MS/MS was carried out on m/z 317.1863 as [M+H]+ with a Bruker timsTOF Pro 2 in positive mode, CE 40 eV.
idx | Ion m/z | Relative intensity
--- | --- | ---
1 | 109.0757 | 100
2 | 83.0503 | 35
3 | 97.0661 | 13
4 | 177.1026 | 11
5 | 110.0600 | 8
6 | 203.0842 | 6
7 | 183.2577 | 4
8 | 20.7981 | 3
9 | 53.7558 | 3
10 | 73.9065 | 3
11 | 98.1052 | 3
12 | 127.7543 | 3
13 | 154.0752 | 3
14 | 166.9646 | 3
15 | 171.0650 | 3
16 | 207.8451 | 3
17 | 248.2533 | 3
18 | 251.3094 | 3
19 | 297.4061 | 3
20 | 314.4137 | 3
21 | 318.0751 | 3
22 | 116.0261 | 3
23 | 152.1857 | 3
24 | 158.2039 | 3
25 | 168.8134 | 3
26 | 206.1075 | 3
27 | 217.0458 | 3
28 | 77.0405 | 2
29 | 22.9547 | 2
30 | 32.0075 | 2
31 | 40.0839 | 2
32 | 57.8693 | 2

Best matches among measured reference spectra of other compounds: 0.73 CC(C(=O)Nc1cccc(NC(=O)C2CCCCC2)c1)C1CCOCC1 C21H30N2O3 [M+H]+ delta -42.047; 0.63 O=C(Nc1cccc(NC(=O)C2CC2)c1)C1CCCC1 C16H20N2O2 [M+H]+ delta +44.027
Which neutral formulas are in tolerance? C18H24N2O3 (+1.0 ppm), C11H24N8OS (-1.1 ppm), C16H29O4P (-4.2 ppm), C18H27ClF2 (+6.6 ppm), C18H24F4 (-7.6 ppm); 24 CHNOPSFCl formulas within 10 ppm
Anyone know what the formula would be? C18H24N2O3
Q: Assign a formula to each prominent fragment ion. 177.1026 C10H13N2O+, 110.0600 C6H8NO+, 109.0757 C6H9N2+, 97.0661 C6H9O+, 83.0503 C5H7O+
Contained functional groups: amide; benzene ring
In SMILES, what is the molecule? c1ccc(NC(=O)C2CC2)cc1NC(=O)C(C)C1CCOCC1
